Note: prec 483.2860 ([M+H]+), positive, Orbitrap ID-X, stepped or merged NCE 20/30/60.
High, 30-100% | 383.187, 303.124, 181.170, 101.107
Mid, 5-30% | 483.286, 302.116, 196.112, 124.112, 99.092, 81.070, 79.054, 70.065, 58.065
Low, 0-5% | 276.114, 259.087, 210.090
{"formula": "C29H34N6O", "precursor_ion": "C29H35N6O+", "class": "Diphenylethers", "groups": "tertiary amine, benzene ring, piperazine, pyrimidine", "smiles": "CN1CCN(C2CCC(n3cc(-c4ccc(Oc5ccccc5)cc4)c4c(N)ncnc43)CC2)CC1"}
